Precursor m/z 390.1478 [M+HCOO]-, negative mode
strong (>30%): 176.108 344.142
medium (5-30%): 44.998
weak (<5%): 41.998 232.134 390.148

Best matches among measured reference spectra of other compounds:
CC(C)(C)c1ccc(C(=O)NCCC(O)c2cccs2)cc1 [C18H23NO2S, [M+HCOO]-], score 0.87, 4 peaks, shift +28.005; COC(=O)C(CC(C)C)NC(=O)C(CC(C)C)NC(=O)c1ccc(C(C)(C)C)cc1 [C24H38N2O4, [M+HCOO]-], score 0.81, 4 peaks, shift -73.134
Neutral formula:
C20H24ClNO2
What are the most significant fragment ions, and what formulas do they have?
344.142 C20H23ClNO2-, 176.108 C11H14NO-, 41.998 CNO-
Observed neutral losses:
CH2O2 (formic acid from the adduct) to 344.142
Molecule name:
4-tert-butyl-N-[3-(3-chlorophenyl)-3-hydroxypropyl]benzamide
Propose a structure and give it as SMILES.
c1(Cl)cccc(C(O)CCNC(=O)c2ccc(C(C)(C)C)cc2)c1
Instrument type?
Orbitrap ID-X, MSn scans merged into one pseudo-MS2
Energy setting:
NCE 15/20/40/60 merged
